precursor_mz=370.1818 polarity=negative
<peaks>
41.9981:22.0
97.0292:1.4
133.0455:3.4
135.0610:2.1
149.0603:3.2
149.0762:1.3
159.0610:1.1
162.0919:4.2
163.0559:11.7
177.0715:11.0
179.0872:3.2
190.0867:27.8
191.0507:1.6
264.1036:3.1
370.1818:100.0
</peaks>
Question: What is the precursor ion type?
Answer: [M-H]-
Question: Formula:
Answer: C22H26FNO3
Question: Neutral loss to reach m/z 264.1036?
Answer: C8H10
Question: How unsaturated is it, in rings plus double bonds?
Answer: 10
Question: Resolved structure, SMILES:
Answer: Cc1cc(C)cc(C(O)CNC(=O)C2(c3ccc(F)cc3)CCOCC2)c1
Question: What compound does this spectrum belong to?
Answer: N-[2-(3,5-dimethylphenyl)-2-hydroxyethyl]-4-(4-fluorophenyl)oxane-4-carboxamide
Question: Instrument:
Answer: Orbitrap ID-X
Question: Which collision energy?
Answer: stepped or merged NCE 20/30/60
